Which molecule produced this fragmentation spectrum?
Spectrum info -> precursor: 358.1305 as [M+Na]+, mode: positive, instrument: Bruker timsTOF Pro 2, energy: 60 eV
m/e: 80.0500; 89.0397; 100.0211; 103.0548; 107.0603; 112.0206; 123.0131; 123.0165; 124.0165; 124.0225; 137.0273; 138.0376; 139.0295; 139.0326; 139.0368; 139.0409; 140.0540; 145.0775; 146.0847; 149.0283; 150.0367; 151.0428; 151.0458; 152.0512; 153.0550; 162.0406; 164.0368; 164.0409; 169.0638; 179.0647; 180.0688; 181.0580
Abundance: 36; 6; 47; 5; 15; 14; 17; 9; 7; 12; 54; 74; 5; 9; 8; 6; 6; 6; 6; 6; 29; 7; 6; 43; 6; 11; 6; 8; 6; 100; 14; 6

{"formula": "C15H21N5O2S", "name": "N-{1-[(5-ethyl-1,2,4-oxadiazol-3-yl)methyl]-3-(4-methyl-1,3-thiazol-2-yl)pyrrolidin-3-yl}acetamide", "smiles": "c1sc(C2(NC(C)=O)CCN(Cc3noc(CC)n3)C2)nc1C"}
